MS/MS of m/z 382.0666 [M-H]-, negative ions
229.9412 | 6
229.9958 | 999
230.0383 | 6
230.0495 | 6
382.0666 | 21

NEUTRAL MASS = 383.0751
FORMULA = C16H15F2N3O4S
CLASS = Benzimidazoles / Sulfinylbenzimidazoles
NAME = pantoprazole
SMILES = COc1ccnc(C[S+]([O-])c2nc3ccc(OC(F)F)cc3[nH]2)c1OC
INSTRUMENT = Orbitrap ID-X
COLLISION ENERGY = 15% (normalized)
